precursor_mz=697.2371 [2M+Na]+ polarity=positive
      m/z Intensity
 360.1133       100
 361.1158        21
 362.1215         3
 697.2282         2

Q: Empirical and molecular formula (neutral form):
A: C16H17F2N3O3
Q: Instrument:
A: Bruker timsTOF Pro 2
Q: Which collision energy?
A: 20 eV
Q: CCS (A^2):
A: 239.8
